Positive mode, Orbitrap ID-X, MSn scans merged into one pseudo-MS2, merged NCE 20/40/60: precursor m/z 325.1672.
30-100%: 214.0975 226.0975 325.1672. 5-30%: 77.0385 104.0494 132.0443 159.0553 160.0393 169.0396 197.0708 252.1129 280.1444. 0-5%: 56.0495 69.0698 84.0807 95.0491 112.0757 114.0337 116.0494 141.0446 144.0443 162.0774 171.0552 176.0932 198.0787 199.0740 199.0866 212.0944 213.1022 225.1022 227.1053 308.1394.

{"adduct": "[M+H]+", "neutral_mass": "324.1586", "precursor_ion": "C18H21N4O2+", "formula": "C18H20N4O2", "smiles": "CCc1nc(N2CCC(C(N)=O)CC2)c2oc3ccccc3c2n1"}
